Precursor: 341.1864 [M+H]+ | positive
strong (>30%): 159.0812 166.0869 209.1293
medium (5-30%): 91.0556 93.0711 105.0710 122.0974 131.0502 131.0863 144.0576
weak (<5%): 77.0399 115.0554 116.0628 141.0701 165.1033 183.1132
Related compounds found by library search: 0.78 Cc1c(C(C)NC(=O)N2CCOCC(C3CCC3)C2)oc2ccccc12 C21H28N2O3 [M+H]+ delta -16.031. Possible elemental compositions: C11H26FN6O3P (+0.9 ppm), C20H24N2O3 (+1.3 ppm), C16H30ClFO4 (-7.5 ppm), C13H29N2O6P (+8.2 ppm), C17H28N2O3S (-8.6 ppm); 42 CHNOPSFCl formulas within 10 ppm. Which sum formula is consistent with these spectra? C20H24N2O3. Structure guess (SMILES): Cc1c(C(C)NC(=O)N2CC3CC4CC3C2C4O)oc2ccccc12. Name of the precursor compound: 2-hydroxy-N-[(1S)-1-(3-methyl-1-benzofuran-2-yl)ethyl]-4-azatricyclo[4.2.1.0,3,7]nonane-4-carboxamide. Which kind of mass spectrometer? Bruker timsTOF Pro 2. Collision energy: stepped 20/40/60 eV. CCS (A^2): 183.1.
